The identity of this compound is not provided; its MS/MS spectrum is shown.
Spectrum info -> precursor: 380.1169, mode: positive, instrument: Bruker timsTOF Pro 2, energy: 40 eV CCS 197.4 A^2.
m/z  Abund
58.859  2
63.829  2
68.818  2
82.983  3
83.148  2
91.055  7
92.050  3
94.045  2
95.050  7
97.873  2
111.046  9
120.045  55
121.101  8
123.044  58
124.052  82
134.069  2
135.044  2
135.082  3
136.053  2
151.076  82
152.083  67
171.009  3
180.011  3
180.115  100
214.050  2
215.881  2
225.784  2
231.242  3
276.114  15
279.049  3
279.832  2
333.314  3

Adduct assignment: [M+H]+. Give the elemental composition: C18H21NO6S. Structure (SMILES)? c1(S(=O)(=O)Nc2cccc(C(=O)O)c2)cc(OCC)c(C)cc1OCC. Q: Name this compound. 3-(2,5-diethoxy-4-methylbenzenesulfonamido)benzoic acid.
